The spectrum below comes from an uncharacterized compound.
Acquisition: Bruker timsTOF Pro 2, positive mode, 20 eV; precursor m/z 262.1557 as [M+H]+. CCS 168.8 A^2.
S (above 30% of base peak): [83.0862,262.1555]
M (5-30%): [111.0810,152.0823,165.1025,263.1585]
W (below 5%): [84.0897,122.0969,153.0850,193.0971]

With [M+H]+ as the ion type, we get M = 262.1557 - 1.0073 = 261.1484.
8 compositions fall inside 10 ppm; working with C14H19N3O2 (+2.7 ppm; RDBE 7).
Product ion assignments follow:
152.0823 C7H10N3O+, loss of C7H10O
83.0862 C6H11+, loss of C8H9N3O2
The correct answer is 5-cyclohexyl-3-(2-propyl-1,3-oxazol-4-yl)-1,2,4-oxadiazole, C14H19N3O2, SMILES CCCc1nc(-c2noc(C3CCCCC3)n2)co1.
